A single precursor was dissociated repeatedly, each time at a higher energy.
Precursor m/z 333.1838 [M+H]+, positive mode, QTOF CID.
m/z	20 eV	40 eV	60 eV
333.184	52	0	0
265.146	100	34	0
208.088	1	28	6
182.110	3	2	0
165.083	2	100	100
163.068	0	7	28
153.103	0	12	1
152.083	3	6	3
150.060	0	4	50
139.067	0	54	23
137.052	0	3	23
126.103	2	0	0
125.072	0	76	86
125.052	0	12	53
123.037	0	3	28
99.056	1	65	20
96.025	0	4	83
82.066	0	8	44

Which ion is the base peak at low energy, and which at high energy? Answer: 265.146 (C13H18FN4O+) and 165.083 (C9H10FN2+), respectively.
formula	C16H21FN6O
smiles	O=C(NCCCn1ccnc1)NC1CCN(c2ncccc2F)C1
